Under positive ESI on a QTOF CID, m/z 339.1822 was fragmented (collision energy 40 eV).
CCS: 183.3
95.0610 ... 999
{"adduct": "[M+H]+", "formula": "C19H22N4O2", "precursor_ion": "C19H23N4O2+", "fragments": "95.0610 C5H7N2+", "smiles": "Cn1cc(CN2CCCN(C(=O)c3cc4ccccc4o3)CC2)cn1"}
